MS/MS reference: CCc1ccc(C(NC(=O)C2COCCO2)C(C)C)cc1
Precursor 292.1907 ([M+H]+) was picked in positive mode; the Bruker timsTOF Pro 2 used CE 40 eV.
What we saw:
- INTENSE (over 30%): 119.0865 [C9H11+]
- MODERATE (5 to 30%): 91.0556 [C7H7+] 133.1022 [C10H13+] 161.1333 [C12H17+]
- FAINT (up to 5%): 105.0708 [C8H9+] 117.0709 [C9H9+]
